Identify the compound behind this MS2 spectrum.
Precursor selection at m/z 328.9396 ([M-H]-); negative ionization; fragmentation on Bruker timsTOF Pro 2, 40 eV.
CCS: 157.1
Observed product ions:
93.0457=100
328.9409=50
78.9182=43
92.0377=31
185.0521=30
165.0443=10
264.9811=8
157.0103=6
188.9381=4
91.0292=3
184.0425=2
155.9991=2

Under [M-H]-, neutral M equals 328.9396 + 1.0073 = 329.9469 Da.
Elemental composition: C11H8BrFN2O2S, -1.6 ppm, RDBE 8.
Given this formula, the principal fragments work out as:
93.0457 C5H5N2-, loss of C6H2BrFO2S
92.0377 C5H4N2-, loss of C6H3BrFO2S
91.0292 C5H3N2-, loss of C6H4BrFO2S
78.9182 Br-, loss of C11H7FN2O2S; bromide
Solution: 3-bromo-4-fluoro-N-(pyridin-3-yl)benzene-1-sulfonamide (C11H8BrFN2O2S), SMILES n1cccc(NS(=O)(=O)c2ccc(F)c(Br)c2)c1.
